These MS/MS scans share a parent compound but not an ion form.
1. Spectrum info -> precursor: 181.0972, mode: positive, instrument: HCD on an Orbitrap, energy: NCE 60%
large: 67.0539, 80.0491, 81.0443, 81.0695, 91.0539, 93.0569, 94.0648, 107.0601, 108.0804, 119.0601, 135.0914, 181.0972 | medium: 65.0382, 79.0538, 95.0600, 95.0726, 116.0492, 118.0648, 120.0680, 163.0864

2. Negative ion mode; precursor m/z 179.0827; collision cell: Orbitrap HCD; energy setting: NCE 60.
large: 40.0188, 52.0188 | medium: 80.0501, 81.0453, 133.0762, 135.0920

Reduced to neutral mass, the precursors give 180.0899 from 181.0972 as [M+H]+, 180.0900 from 179.0827 as [M-H]-.
Question: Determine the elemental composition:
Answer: C9H12N2O2
Question: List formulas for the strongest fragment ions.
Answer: from the [M+H]+ precursor, 135.0914 C8H11N2+, 119.0601 C7H7N2+, 107.0601 C6H7N2+, 93.0569 C6H7N+, 81.0443 C4H5N2+
Question: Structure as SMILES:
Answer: C1CCCCc2[nH]nc(C(=O)O)c21
